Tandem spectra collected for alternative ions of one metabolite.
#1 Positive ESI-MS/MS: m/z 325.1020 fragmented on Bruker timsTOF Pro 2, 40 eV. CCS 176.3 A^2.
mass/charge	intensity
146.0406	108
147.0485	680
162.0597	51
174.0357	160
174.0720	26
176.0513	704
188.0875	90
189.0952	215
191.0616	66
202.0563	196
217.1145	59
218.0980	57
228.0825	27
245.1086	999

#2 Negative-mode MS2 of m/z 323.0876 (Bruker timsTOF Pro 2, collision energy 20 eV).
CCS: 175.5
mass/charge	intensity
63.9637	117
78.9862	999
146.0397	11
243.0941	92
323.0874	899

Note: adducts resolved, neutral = 324.0947 from 325.1020 as [M+H]+, 324.0949 from 323.0876 as [M-H]-.
{"formula": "C15H17FN2O3S", "fragments": "from the [M-H]- precursor, 243.0941 C14H12FN2O-, 78.9862 CH3O2S-, 63.9637 O2S-", "name": "6-fluoro-N-(2-methanesulfonyl-2-methylpropyl)quinoline-3-carboxamide", "smiles": "CC(C)(CNC(=O)c1cnc2ccc(F)cc2c1)S(C)(=O)=O"}
